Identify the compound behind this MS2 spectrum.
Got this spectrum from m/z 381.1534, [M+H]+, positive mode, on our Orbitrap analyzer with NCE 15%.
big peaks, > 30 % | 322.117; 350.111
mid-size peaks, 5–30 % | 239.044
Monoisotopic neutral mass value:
380.1460
Interpreted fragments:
350.111 C17H15F3N3O2+, 322.117 C16H15F3N3O+
Formula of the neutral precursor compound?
C18H19F3N4O2
Proposed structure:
c1ccc(-n2nccc2C(F)(F)F)cc1C(=O)NC1(C(=O)NC)CCCC1
